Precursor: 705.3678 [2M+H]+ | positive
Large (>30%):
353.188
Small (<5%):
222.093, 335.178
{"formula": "C18H25FN2O4", "instrument": "Bruker timsTOF Pro 2", "collision_energy": "20 eV", "ccs": "271.0"}
